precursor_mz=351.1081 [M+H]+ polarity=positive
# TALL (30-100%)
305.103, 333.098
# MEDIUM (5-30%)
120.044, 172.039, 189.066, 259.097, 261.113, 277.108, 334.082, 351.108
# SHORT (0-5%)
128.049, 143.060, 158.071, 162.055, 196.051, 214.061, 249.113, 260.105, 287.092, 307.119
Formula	C18H14N4O4
Smiles	O=C(O)c1ccc(Nc2ccnc(Nc3cccc(C(=O)O)c3)n2)cc1
Instrument	Orbitrap ID-X
Collision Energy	45% (normalized)
